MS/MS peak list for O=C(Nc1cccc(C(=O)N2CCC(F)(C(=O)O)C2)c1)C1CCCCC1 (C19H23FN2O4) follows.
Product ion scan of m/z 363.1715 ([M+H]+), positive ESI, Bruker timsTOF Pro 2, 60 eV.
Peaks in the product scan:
#m/e;RelativeIntensity;ion
83.0855;100;C6H11+
92.0493;44;C6H6N+
106.0653;3;C7H8N+
111.0800;7;C7H11O+
120.0446;24;C7H6NO+
129.0691;3;
174.1277;3;C12H16N+
202.1224;3;C13H16NO+
230.1176;12;C14H16NO2+
CCS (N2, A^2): 195.2
